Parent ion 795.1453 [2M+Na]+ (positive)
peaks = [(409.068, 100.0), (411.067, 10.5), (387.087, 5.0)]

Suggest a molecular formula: C15H18N2O8S. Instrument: Bruker timsTOF Pro 2. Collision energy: 20 eV. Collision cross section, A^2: 272.1.
